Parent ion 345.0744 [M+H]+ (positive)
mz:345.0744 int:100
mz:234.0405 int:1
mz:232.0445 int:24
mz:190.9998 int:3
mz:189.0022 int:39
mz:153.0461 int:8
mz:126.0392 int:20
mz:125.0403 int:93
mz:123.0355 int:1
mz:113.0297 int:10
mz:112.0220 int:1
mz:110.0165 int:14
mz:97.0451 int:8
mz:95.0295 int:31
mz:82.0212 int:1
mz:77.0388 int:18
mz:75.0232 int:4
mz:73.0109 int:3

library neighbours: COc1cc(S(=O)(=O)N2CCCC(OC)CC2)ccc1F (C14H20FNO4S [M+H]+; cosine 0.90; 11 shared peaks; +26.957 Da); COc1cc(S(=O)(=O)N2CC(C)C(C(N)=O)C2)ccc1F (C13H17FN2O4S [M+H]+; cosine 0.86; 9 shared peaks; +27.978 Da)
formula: C14H17FN2O3S2
diagnostic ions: 77.0388 = phenyl
rdbe: 7
smiles: COc1cc(S(=O)(=O)N(C)CCc2ncc(C)s2)ccc1F
instrument: Bruker timsTOF Pro 2
collision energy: 20/40/60 eV combined
ccs: 175.6
